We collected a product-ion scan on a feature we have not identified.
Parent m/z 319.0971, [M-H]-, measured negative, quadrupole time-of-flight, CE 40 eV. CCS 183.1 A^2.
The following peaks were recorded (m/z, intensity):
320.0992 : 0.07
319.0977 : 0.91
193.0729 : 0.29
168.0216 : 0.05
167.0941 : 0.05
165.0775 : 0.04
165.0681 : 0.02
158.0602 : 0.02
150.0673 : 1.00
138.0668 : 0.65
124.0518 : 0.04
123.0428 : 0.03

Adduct [M-H]- -> M = 319.0971 + 1.0073 = 320.1044 Da
formula_candidates=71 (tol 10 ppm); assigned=C15H17ClN4O2; error=+1.2 ppm; rdbe=9
Peak-by-peak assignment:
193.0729 C8H9N4O2-, loss of C7H7Cl
168.0216 C8H7ClNO-, loss of C7H9N3O
167.0941 C7H11N4O-, loss of C8H5ClO
150.0673 C7H8N3O-, loss of C8H8ClNO
138.0668 C6H8N3O-, loss of C9H8ClNO
Compound: c1c(C)ccc(C(=O)N2CCC(c3nc(=O)[nH][nH]3)CC2)c1Cl; Formula: C15H17ClN4O2
